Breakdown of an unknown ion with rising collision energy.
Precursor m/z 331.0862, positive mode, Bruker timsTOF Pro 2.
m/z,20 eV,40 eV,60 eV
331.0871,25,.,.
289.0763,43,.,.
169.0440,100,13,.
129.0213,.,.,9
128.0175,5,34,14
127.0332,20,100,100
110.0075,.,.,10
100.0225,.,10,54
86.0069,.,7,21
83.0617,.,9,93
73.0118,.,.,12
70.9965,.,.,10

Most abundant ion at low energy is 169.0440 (C7H9N2OS+); at high energy it is 127.0332 (C5H7N2S+).
adduct	[M+H]+
formula	C15H14N4O3S
smiles	CC(=O)N(C)c1nc(Cn2c(-c3ccccc3)noc2=O)cs1
